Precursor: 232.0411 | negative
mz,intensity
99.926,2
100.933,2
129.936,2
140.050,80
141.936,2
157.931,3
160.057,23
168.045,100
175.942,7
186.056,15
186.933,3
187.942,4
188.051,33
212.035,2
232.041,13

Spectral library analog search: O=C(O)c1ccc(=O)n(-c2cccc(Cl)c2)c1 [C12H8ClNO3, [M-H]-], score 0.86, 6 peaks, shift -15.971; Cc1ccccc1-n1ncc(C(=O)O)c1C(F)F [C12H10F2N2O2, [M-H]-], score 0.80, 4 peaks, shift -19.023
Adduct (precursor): [M-H]-
Formula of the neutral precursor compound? C12H8FNO3
In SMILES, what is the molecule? O=C(O)c1ccc(=O)n(-c2ccccc2F)c1
MS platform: Orbitrap ID-X
CE: NCE 20%
